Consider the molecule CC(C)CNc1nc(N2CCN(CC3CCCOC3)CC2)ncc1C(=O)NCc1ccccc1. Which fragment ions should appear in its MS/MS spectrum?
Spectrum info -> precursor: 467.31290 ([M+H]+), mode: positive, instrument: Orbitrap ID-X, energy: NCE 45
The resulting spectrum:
strong (>30%): 219.12438 [C11H15N4O+] 326.19840 [C18H24N5O+]
medium (5-30%): 84.08053 [C5H10N+] 91.05399 [C7H7+] 97.06458 [C6H9O+] 142.12262 [C8H16NO+] 221.14012 [C11H17N4O+]
weak (<5%): 165.07710 168.13832 [C10H18NO+] 191.12924 [C10H15N4+] 193.14488 [C10H17N4+] 245.14021 [C13H17N4O+] 247.15585 [C13H19N4O+] 352.21408 [C20H26N5O+] 354.22971 [C20H28N5O+] 360.24045 [C19H30N5O2+]
